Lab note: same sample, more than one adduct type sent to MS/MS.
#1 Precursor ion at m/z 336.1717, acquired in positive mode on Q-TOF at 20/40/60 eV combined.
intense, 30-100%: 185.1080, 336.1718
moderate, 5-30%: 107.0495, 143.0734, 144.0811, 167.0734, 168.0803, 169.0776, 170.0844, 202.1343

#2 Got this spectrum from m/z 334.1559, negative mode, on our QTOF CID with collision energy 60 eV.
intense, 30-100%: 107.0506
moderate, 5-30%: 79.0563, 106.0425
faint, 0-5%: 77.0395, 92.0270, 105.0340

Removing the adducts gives 335.1644 from 336.1717 as [M+H]+; 335.1632 from 334.1559 as [M-H]-.
{"formula": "C20H21N3O2", "fragments": "from the [M+H]+ precursor, 202.1343 C12H16N3+, 185.1080 C12H13N2+, 170.0844 C11H10N2+, 169.0776 C11H9N2+, 107.0495 C7H7O+", "smiles": "c1ccc(CC(=O)NCc2ccccc2-n2nc(C)cc2C)cc1O"}
